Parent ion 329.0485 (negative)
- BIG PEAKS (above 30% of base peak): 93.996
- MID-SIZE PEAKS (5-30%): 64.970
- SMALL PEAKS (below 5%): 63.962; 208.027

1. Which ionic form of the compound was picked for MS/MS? [M-H]-
2. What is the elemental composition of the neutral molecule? C12H15ClN4O3S
3. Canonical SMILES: CNS(=O)(=O)CCn1cc(-c2ccc(OC)cc2Cl)nn1
4. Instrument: Orbitrap ID-X
5. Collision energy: 20% (normalized)
